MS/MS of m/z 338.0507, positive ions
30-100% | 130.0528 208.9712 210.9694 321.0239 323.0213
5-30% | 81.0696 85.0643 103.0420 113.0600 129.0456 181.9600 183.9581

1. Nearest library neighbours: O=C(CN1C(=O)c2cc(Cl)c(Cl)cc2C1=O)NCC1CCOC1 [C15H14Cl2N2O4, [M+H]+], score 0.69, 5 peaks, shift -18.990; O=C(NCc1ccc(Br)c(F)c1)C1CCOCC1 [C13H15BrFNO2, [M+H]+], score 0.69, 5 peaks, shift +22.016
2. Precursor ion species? [M+H]+
3. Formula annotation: C14H16BrN3O2
4. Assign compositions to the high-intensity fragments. 321.0239 C14H14BrN2O2+, 208.9712 C8H6BrN2+, 181.9600 C7H5BrN+, 130.0528 C8H6N2+, 113.0600 C6H9O2+, 103.0420 C7H5N+, 85.0643 C5H9O+, 81.0696 C6H9+
5. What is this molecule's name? 4-{[(4-bromo-2-cyanophenyl)amino]methyl}oxane-4-carboxamide
6. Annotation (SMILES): N#Cc1cc(Br)ccc1NCC1(C(N)=O)CCOCC1
7. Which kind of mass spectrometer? Bruker timsTOF Pro 2
8. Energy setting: stepped 20/40/60 eV
9. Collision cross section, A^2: 168.6
